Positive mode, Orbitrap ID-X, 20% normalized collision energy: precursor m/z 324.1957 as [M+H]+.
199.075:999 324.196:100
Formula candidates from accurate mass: C21H25NO2 (-0.3 ppm), C13H29N3O4S (+1.7 ppm), C16H28F3NS (-3.2 ppm); 12 CHNOPSFCl formulas within 5 ppm
Q: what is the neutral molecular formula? C21H25NO2
Annotated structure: CCOc1ccc2ccccc2c1C(=O)NCCC1=CCCCC1
